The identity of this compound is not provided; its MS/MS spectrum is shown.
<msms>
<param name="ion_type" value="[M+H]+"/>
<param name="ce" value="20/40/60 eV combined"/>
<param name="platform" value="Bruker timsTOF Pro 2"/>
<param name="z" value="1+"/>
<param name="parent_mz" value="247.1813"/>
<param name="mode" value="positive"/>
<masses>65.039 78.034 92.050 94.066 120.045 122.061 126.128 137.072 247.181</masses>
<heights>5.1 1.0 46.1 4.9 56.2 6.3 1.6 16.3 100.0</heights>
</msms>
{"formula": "C15H22N2O", "smiles": "Cc1ncccc1C(=O)NC1CCCCC1(C)C"}
